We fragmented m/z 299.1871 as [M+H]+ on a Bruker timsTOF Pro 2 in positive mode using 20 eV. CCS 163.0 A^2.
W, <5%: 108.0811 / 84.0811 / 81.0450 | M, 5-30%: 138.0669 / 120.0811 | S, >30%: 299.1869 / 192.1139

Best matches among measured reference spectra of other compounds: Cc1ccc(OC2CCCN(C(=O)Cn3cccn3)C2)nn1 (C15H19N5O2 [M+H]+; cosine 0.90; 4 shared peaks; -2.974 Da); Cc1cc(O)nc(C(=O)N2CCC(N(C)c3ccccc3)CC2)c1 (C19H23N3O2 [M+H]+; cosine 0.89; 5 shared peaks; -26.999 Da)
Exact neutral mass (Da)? 298.1794
Formula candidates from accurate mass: C17H22N4O (+1.6 ppm), C14H23FN4O2 (-2.3 ppm), C16H27ClN2O (-4.6 ppm), C12H28FN2O3P (-7.8 ppm); 18 CHNOPSFCl formulas within 10 ppm
Assigned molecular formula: C17H22N4O
List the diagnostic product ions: 84.0811 = tetrahydropyridinium (piperidine type)
Substructures: amide; aniline nitrogen; benzene ring; piperidine; pyrazole
Proposed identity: 1-{4-[methyl(phenyl)amino]piperidin-1-yl}-2-(1H-pyrazol-1-yl)ethan-1-one
Inferred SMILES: CN(c1ccccc1)C1CCN(C(=O)Cn2cccn2)CC1
